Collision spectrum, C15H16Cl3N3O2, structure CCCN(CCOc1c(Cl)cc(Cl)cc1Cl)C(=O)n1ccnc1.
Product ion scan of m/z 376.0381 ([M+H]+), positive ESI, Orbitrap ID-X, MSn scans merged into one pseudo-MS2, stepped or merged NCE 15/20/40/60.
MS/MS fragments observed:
41.039:123 42.034:104 43.054:152 44.050:276 56.049:395 70.029:576 70.065:999 85.089:171 166.922:116 239.975:116 265.954:162 308.001:866
